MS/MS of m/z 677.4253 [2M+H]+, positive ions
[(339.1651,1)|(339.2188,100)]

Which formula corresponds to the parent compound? C20H26N4O. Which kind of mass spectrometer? Bruker timsTOF Pro 2. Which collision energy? 20 eV. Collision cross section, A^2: 269.0.
